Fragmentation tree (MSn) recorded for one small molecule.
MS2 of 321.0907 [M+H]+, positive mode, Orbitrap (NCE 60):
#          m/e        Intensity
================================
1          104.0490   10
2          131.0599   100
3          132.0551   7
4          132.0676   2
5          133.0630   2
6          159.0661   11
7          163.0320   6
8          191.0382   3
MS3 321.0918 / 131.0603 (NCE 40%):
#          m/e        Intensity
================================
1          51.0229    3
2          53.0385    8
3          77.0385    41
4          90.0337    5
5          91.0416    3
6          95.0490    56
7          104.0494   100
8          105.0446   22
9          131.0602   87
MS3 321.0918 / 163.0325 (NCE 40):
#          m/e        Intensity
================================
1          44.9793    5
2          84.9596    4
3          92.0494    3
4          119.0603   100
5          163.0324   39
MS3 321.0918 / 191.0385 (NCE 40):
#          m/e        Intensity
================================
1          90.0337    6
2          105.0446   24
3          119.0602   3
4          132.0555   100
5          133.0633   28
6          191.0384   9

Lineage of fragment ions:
C16H13N6S+, minus C8H6N4S gives C8H7N2+
C16H13N6S+, minus C8H6N4 gives C8H7N2S+
C16H13N6S+, minus C8H6N2 gives C8H7N4S+
FORMULA: C16H12N6S
NAME: 3-[(1H-benzimidazol-2-ylmethyl)sulfanyl]-9H-[1,2,4]triazolo[4,3-a]benzimidazole
SMILES: c1ccc2nc3[nH]nc(SCc4nc5ccccc5[nH]4)n3c2c1
